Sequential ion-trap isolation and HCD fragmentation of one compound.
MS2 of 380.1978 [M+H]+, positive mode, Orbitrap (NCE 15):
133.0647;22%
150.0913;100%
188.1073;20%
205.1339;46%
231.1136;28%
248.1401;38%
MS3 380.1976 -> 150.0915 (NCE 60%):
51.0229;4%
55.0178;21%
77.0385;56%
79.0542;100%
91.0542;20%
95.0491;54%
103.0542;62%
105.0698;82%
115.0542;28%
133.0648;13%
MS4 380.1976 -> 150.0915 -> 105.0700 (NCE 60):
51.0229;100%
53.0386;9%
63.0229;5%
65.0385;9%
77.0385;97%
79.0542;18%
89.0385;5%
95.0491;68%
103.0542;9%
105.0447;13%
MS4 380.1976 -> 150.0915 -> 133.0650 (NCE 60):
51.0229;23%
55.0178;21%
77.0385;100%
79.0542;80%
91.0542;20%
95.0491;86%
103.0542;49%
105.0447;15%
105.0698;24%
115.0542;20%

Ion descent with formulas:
C22H26N3O3+ -(C13H14N2O2)-> C9H12NO+ -(CH3NO)-> C8H9+
C22H26N3O3+ -(C13H14N2O2)-> C9H12NO+ -(H3N)-> C9H9O+
FORMULA	C22H25N3O3
SMILES	O=C(NCc1cccc(NC(=O)C2CCC2)c1)NC1c2ccccc2CC1O
